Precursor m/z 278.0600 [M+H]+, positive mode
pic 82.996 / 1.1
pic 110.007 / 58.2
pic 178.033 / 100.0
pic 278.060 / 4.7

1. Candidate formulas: C8H14ClF2NO5 (-0.5 ppm), C12H9ClFN5 (-1.2 ppm), C12H11N3O3S (+2.2 ppm), C13H4FN7 (+5.4 ppm), C13H12NO4P (+8.4 ppm); 44 CHNOPSFCl formulas within 10 ppm
2. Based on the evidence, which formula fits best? C12H11N3O3S
3. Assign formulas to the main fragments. 178.033 C9H8NOS+
4. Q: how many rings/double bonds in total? 9
5. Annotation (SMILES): Cc1oc(-c2cccs2)nc1Cn1c(C)noc1=O
6. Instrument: Bruker timsTOF Pro 2
7. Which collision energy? 20/40/60 eV combined
8. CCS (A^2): 159.5
